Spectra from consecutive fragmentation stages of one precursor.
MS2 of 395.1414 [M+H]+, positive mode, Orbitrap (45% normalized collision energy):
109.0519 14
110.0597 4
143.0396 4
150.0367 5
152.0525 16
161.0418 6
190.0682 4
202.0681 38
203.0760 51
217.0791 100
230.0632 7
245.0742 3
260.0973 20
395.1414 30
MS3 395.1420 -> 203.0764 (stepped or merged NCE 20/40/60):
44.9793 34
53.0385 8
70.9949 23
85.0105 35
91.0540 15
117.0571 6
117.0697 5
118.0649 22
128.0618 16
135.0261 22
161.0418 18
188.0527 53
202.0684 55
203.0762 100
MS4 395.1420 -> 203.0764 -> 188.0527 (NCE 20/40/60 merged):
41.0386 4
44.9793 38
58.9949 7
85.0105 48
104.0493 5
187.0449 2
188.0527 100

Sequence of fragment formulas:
C22H23N2O3S+ -(C10H10NO3)-> C12H13NS+ -(CH3)-> C11H10NS+
Give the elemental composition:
C22H22N2O3S
Identify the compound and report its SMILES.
c1(C)nc(-c2ccccc2C)sc1CNC(=O)COc1ccc(C(C)=O)cc1
